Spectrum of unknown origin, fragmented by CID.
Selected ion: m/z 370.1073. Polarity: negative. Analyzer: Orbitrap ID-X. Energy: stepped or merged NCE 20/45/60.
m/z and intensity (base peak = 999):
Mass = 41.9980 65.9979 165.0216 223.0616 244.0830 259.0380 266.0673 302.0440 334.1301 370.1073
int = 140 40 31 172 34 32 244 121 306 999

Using [M-H]-, the arithmetic 370.1073 + 1.0073 gives 371.1146 Da for M.
A 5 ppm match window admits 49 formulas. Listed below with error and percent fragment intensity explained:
C14H23ClFNO7 -0.4 ppm, 81%
C18H18ClN5O2 -0.9 ppm, 84%
C9H20ClFN9O2P -1.2 ppm, 84%
Candidate C18H18ClN5O2 preferred (-0.9 ppm, RDBE 12); candidates such as C9H20ClFN9O2P achieve the same coverage only with more heteroatom kinds.
Which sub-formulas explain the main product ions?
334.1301 C18H16N5O2-, loss of hydrogen chloride (ClH)
302.0440 C13H9ClN5O2-, loss of C5H8
266.0673 C13H8N5O2-, loss of C5H9Cl
244.0830 C11H10N5O2-, loss of C7H7Cl
41.9980 CNO-, loss of C17H17ClN4O; cyanate
Bond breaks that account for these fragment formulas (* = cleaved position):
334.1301 *c1ccccc1CNc1ncc2c(=O)n(C3CCCC3)c(=O)[nH]c2n1
302.0440 *n1c(=O)[nH]c2nc(NCc3ccccc3Cl)ncc2c1=O
266.0673 *c1ccccc1CNc1ncc2c(=O)n(*)c(=O)[nH]c2n1
244.0830 *Nc1ncc2c(=O)n(C3CCCC3)c(=O)[nH]c2n1
This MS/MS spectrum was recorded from O=c1[nH]c2nc(NCc3ccccc3Cl)ncc2c(=O)n1C1CCCC1, which has the formula C18H18ClN5O2.
